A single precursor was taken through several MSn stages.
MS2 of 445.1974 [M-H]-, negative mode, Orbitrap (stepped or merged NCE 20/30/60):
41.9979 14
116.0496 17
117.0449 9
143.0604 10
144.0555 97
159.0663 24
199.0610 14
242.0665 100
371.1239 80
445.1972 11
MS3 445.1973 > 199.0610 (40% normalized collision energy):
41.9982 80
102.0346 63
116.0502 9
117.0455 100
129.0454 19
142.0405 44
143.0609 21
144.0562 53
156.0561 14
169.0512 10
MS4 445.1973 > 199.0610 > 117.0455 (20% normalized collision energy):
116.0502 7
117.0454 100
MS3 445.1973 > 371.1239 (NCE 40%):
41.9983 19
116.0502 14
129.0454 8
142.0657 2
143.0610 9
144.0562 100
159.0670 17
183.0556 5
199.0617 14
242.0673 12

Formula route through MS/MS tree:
C24H25N6O3- -(C14H18N2O2)-> C10H7N4O-
C24H25N6O3- -(C4H10O)-> C20H15N6O2-
Determine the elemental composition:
C24H26N6O3
SMILES:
[nH]1cc(CC(NC(=O)OC(C)(C)C)C(=O)NNc2ncnc3ccccc23)c2ccccc12
